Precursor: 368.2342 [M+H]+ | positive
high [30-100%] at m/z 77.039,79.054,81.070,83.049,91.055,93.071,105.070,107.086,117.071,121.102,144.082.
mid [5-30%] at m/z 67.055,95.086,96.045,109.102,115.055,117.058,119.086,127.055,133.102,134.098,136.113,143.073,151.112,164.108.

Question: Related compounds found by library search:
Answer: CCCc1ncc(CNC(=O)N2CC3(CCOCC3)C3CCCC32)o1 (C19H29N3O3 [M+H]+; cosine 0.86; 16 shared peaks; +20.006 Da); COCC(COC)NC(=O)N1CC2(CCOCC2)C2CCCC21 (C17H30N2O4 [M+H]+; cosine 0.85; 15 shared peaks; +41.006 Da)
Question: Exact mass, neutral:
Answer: 367.2260
Question: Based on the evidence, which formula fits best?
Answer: C22H29N3O2
Question: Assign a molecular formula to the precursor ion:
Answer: C22H30N3O2+
Question: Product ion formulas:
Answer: 144.082 C10H10N+; 93.071 C7H9+; 79.054 C6H7+
Question: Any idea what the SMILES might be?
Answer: C(Cc1cccc2[nH]ccc12)NC(=O)N1CC2(CCOCC2)C2CCCC21
Question: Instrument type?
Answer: Bruker timsTOF Pro 2
Question: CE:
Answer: 60 eV
Question: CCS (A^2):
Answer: 186.5
